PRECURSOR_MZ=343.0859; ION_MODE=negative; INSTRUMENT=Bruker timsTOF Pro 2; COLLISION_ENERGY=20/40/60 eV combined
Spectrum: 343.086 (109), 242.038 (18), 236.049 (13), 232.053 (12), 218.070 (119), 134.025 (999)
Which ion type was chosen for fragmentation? [M-H]-. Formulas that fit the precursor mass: C18H17ClN2O3 (+1.2 ppm), C9H21N4O6PS (+3.6 ppm), C24H12N2O (-5.2 ppm); 91 CHNOPSFCl formulas within 10 ppm. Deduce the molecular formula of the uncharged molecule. C18H17ClN2O3. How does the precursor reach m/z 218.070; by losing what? C7H6Cl. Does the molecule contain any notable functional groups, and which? amide; lactam; benzene ring; aryl chloride. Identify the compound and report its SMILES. O=C1CCC(C(=O)Nc2ccccc2OCc2cccc(Cl)c2)N1.
